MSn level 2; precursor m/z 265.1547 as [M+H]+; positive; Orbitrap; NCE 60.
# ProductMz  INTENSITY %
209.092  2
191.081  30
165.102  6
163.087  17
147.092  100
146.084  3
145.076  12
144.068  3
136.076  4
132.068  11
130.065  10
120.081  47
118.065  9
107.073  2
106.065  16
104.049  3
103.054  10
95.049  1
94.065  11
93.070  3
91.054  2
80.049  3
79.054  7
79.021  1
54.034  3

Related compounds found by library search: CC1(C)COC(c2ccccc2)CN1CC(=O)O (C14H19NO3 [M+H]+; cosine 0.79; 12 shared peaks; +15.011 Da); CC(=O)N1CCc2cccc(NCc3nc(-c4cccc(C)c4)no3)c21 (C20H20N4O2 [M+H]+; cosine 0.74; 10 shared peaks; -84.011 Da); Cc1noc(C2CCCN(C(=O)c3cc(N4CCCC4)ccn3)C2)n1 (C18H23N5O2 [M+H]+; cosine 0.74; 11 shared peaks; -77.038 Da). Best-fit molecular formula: C14H20N2O3. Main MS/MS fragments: 191.081 C10H11N2O2+; 163.087 C9H11N2O+; 147.092 C9H11N2+; 120.081 C8H10N+; 106.065 C7H8N+. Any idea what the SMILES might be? CC(C)(C)OC(=O)N1CCc2nc(CO)ccc2C1.
